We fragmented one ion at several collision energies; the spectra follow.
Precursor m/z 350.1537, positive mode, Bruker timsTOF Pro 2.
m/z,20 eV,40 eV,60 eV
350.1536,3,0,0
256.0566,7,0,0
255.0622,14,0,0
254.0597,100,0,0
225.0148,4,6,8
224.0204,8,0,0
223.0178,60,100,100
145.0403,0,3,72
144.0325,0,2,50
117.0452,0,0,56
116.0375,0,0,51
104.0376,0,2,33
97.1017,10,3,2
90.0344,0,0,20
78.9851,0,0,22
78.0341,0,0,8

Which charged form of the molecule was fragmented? [M+H]+. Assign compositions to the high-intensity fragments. 254.0597 C10H12N3O3S+; 145.0403 C8H5N2O+; 144.0325 C8H4N2O+; 117.0452 C7H5N2+; 116.0375 C7H4N2+; 78.9851 CH3O2S+. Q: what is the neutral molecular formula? C17H23N3O3S. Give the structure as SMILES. N(C)(C(=O)c1nc(S(C)(=O)=O)n2ccccc12)C1CCCCC1C.
